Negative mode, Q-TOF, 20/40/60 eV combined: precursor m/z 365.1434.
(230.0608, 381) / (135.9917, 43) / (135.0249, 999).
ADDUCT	[M-H]-
FORMULA	C20H19FN4O2
SMILES	Cc1cc(N2CC3C(C2)C3NC(=O)c2cc3cc(F)ccc3o2)nc(C)n1
